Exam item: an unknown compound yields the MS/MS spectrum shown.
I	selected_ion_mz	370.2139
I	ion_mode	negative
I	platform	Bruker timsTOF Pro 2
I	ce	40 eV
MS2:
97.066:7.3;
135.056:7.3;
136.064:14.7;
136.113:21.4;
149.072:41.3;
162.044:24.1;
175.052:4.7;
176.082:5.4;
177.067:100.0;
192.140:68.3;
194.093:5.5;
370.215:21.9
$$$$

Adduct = [M-H]-
Formula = C21H29N3O3
Smiles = CCc1ccc(C2CCCCCN2C(=O)CCc2c(C)nc(C)[nH]c2=O)o1
Name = 5-{3-[2-(5-ethylfuran-2-yl)azepan-1-yl]-3-oxopropyl}-2,6-dimethyl-3,4-dihydropyrimidin-4-one
